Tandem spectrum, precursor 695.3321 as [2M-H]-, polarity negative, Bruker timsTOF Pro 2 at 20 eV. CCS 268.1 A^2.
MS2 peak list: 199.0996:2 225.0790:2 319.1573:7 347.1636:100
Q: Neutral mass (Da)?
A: 348.1699
Q: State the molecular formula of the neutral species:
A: C19H20N6O
Q: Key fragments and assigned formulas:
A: 347.1636 C19H19N6O-, 319.1573 C19H19N4O-
Q: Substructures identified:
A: amide, benzene ring, alkyne
Q: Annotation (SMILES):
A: c1(-c2cccc(NC(=O)CCC3(CCC#C)N=N3)c2)nc(C2CC2)n[nH]1
